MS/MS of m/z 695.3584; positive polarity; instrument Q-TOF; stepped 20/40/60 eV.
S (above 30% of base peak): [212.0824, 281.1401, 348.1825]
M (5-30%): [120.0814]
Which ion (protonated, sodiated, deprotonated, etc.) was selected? [2M+H]+
What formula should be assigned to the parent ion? C40H43N10O2+
What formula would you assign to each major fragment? 348.1825 C20H22N5O+, 281.1401 C16H17N4O+, 212.0824 C12H10N3O+, 120.0814 C8H10N+
Composition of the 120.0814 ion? C8H10N+
Suggest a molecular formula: C20H21N5O
Proposed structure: O=C(c1ccc(-c2nc(C3CC3)n[nH]2)cc1)N1CCCC1c1ccc[nH]1
